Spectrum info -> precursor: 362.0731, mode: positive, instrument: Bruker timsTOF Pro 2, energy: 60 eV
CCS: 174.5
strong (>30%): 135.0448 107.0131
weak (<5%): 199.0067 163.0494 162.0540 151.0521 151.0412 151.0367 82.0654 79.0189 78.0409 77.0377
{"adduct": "[M+H]+", "formula": "C14H19NO6S2", "smiles": "CS(=O)(=O)C1CCN(S(=O)(=O)c2ccc3c(c2)OCCO3)CC1"}
